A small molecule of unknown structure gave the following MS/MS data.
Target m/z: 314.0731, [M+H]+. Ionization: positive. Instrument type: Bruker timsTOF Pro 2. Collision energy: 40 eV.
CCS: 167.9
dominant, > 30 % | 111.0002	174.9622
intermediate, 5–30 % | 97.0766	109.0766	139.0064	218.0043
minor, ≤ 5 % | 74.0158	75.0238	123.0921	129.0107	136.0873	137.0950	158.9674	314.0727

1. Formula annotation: C13H16ClN3O2S
2. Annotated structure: Cc1cc(C)n(CCNS(=O)(=O)c2ccc(Cl)cc2)n1
